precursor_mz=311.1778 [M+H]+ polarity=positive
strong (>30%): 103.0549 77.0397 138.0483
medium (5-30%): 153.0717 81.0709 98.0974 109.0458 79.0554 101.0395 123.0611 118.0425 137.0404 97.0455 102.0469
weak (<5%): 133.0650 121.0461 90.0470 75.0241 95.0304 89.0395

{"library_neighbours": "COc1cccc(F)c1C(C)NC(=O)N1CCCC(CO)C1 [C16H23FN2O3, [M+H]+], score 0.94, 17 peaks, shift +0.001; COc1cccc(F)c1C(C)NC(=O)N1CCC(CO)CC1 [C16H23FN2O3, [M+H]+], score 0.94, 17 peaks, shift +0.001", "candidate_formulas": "C13H24F2N2O4 (+0.4 ppm), C9H23FN8OS (+1.8 ppm), C16H23FN2O3 (+4.0 ppm), C24H22 (-5.2 ppm); 28 CHNOPSFCl formulas within 10 ppm", "formula": "C16H23FN2O3", "fragments": "153.0717 C9H10FO+; 138.0483 C8H7FO+; 81.0709 C6H9+", "groups": "alcohol; methoxy; urea; benzene ring; aryl fluoride", "smiles": "COc1cccc(F)c1C(C)NC(=O)NC1CCCCC1O", "instrument": "Bruker timsTOF Pro 2", "collision_energy": "60 eV", "ccs": "170.3"}
